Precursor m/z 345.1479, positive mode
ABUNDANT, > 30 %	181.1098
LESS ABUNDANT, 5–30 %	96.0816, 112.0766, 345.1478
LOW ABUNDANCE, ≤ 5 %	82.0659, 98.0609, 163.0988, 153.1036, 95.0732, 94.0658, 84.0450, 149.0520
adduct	[M+H]+
formula	C16H17FN6O2
fragments	112.0766 C6H10NO+, 96.0816 C6H10N+, 82.0659 C5H8N+
groups	alcohol, tertiary amine, benzene ring, pyrrolidine, aryl fluoride
smiles	OC1(Cn2ccnn2)CCN(Cc2nc(-c3ccc(F)cc3)no2)C1
instrument	Bruker timsTOF Pro 2
collision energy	20/40/60 eV combined
